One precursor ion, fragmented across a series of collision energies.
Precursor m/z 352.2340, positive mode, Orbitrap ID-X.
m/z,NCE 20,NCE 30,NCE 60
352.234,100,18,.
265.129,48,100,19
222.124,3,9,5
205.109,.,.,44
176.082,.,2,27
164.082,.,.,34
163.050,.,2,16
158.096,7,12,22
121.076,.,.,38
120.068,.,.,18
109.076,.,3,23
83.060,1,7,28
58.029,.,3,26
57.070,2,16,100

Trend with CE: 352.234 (C17H30N5O3+) dominant early, 57.070 (C4H9+) dominant late.
{"adduct": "[M+H]+", "formula": "C17H29N5O3", "smiles": "n1(C)ccnc1C1CN(C(=O)N(C)CC(C)C)CC1NC(=O)COC"}
